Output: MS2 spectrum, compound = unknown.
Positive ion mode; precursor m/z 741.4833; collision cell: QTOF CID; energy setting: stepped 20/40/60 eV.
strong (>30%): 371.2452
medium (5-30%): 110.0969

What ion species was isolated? [2M+H]+
Which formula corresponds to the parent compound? C21H30N4O2
Top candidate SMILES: CN1CCN(C(=O)Cc2ccc(NC(=O)C34CCCN3CCC4)cc2)CC1
